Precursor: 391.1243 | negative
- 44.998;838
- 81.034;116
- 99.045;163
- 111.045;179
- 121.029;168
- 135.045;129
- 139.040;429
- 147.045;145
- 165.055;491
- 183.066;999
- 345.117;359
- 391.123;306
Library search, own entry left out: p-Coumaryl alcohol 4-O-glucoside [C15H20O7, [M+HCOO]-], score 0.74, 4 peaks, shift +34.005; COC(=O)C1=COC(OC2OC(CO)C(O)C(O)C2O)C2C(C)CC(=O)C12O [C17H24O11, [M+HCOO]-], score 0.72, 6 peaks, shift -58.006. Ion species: [M+HCOO]-. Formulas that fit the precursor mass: C13H24F2O6S (-0.2 ppm), C15H22O9 (-0.8 ppm), C12H19F5N4S (+3.0 ppm), C12H28ClN2O3PS (+4.1 ppm); 40 CHNOPSFCl formulas within 5 ppm. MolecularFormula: C15H22O9. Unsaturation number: 5. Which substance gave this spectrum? Aucubin. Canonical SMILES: OC1C(CO)OC(OC2OC=CC3C(O)C=C(CO)C23)C(O)C1O. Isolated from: Veronica persica, Plantago lanceolata and 175 more. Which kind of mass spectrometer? Orbitrap ID-X, MSn scans merged into one pseudo-MS2. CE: NCE 15/20/40/60 merged.
